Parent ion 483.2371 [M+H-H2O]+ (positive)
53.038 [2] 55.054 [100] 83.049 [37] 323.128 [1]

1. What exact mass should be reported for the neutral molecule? 500.2410
2. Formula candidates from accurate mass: C23H41N4O2PS2 (-0.9 ppm), C28H36O8 (-1.3 ppm), C23H36F4O7 (+1.3 ppm), C22H42Cl2N2O6 (-3.2 ppm), C24H32N6O6 (+4.1 ppm); 118 CHNOPSFCl formulas within 5 ppm
3. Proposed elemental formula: C28H36O8
4. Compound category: Phenylpropanoids and polyketides > Tannins
5. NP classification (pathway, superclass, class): Shikimates and Phenylpropanoids > Lignans
6. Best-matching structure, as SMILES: CC=C(C)C(=O)Oc1c(OC)c(OC)cc2c1-c1c(cc(OC)c(OC)c1OC)CC(C)(O)C(C)C2
7. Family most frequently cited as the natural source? Schisandraceae
8. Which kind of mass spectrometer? Orbitrap ID-X
9. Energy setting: NCE 60%
